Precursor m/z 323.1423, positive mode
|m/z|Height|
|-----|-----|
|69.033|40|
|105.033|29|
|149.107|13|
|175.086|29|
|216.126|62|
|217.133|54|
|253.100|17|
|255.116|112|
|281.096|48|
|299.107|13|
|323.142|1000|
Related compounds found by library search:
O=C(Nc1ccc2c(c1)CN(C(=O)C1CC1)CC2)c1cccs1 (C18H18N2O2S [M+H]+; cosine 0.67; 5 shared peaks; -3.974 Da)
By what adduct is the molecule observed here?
[M+H]+
Formulas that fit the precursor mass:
C16H22N2O3S (-0.3 ppm), C17H15FN6 (+2.5 ppm), C9H16F6N6 (+3.0 ppm), C13H23FN2O4S (-3.8 ppm), C18H23ClO3 (+4.5 ppm); 21 CHNOPSFCl formulas within 5 ppm
Neutral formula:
C16H22N2O3S
Exercise: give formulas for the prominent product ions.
281.096 C13H17N2O3S+; 255.116 C12H19N2O2S+; 217.133 C13H17N2O+; 216.126 C13H16N2O+; 69.033 C4H5O+
Candidate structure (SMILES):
CC(C)S(=O)(=O)Nc1ccc2c(c1)CN(C(=O)C1CC1)CC2
Instrument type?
Orbitrap ID-X
Energy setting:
NCE 20
